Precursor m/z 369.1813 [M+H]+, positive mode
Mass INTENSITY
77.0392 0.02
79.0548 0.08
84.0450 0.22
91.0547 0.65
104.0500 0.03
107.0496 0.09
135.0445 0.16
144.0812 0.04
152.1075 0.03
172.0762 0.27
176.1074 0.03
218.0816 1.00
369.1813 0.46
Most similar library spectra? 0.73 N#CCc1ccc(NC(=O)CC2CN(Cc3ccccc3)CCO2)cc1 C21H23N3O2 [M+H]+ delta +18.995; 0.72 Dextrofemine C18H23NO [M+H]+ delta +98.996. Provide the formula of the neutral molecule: C21H24N2O4. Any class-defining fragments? 91.0547 = benzyl/tropylium, 77.0392 = phenyl. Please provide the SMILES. O=C(CC1CN(Cc2ccccc2)CCO1)NC(C(=O)O)c1ccccc1. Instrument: Bruker timsTOF Pro 2. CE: stepped 20/40/60 eV. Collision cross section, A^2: 193.5.
